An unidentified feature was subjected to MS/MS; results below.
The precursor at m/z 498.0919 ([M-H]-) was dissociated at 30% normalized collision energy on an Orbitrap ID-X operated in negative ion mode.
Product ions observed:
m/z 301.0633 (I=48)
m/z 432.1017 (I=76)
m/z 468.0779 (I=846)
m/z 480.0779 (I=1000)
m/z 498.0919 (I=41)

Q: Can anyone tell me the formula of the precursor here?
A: C24H19Cl2FN5O2-
Q: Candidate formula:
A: C24H20Cl2FN5O2
Q: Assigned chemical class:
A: Carboxylic acids and derivatives / Carboxylic acid derivatives
Q: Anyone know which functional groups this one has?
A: amide, alcohol, aniline nitrogen, benzene ring, pyrimidine, aryl fluoride, aryl chloride
Q: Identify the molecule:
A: VX-11e
Q: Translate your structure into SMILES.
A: c1(Cl)cc(F)ccc1Nc1ncc(C)c(-c2c[nH]c(C(=O)NC(CO)c3cccc(Cl)c3)c2)n1
